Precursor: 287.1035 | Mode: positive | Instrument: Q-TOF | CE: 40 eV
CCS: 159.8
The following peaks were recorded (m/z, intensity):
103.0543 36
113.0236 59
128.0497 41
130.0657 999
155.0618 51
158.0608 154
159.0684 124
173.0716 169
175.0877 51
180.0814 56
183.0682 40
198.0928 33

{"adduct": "[M+H]+", "neutral_mass": "286.0954", "precursor_ion": "C15H15N2O4+", "fragments": "175.0877 C10H11N2O+, 173.0716 C10H9N2O+, 159.0684 C10H9NO+, 158.0608 C10H8NO+, 155.0618 C10H7N2+, 130.0657 C9H8N+, 128.0497 C9H6N+, 113.0236 C5H5O3+", "formula": "C15H14N2O4", "rdbe": "10", "groups": "carboxylic acid, amide, benzene ring, pyridine", "smiles": "O=C(O)C1CC1C(=O)NCc1cc(=O)[nH]c2ccccc12"}
